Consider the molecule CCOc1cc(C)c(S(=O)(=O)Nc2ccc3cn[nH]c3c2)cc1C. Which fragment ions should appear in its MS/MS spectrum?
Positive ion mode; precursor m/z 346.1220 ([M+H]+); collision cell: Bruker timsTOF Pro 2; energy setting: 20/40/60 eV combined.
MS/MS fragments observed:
strong (>30%): 106.053 133.064 [C9H9O+] 346.122 [C17H20N3O3S+]
medium (5-30%): 79.042 104.050 105.046 121.065 [C8H9O+] 132.056 [C7H6N3+]
weak (<5%): 77.039 [C6H5+] 149.097 [C10H13O+] 196.018 213.058 [C10H13O3S+]
